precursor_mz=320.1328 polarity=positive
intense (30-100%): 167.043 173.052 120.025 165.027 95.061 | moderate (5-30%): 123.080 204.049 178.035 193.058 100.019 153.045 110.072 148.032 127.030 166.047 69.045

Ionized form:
[M+H]+
Which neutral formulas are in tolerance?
C15H15F2N5O (+3.3 ppm), C9H17F4N5O3 (-3.9 ppm), C17H21NO3S (+4.1 ppm), C10H24ClFN3O3P (+8.6 ppm), C14H23ClFN3S (-9.4 ppm); 39 CHNOPSFCl formulas within 10 ppm
Chemical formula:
C15H15F2N5O
Proposed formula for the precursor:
C15H16F2N5O+
Output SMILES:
COCc1nc2n(n1)CC(Nc1c(F)cc(C#N)cc1F)CC2
Proper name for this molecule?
3,5-difluoro-4-{[2-(methoxymethyl)-5H,6H,7H,8H-[1,2,4]triazolo[1,5-a]pyridin-6-yl]amino}benzonitrile
Which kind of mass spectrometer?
Bruker timsTOF Pro 2
CE:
60 eV
CCS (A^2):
176.7
